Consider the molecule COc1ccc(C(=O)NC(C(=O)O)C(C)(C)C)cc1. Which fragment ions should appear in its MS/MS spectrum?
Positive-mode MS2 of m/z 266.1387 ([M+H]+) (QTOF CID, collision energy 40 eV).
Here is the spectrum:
>30%: [135.0446 [C8H7O2+]]
5-30%: [77.0388 [C6H5+]	92.0260 [C6H4O+]	107.0491 [C7H7O+]]
CCS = 160.2
